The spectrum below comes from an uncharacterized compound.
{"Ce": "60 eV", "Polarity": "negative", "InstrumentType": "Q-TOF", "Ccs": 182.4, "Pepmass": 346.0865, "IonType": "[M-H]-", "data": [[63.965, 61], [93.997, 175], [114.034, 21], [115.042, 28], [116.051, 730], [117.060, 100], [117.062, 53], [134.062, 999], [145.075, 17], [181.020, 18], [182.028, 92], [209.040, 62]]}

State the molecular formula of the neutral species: C16H17N3O4S
Resolved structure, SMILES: S(=O)(=O)(NC)c1ccc2c(c1)N(Cc1ccccc1[N+](=O)[O-])CC2
